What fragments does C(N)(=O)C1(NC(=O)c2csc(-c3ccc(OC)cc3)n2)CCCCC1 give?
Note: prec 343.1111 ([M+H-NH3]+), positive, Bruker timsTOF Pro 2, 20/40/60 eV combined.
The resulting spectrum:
133.053|12%; 139.022|4%; 146.061|47%; 175.009|5%; 190.033|38%; 218.028|100%; 236.039|7%; 315.117|78%
